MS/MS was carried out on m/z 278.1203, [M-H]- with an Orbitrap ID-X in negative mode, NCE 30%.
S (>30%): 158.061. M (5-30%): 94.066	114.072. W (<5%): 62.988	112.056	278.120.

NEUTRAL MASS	279.1282
FORMULA	C12H19F2NO4
FRAGMENTS	114.072 C6H9FN-, 94.066 C6H8N-
SMILES	CC(C)(C)OC(=O)N1CCC(C)(C(=O)O)C(F)(F)C1
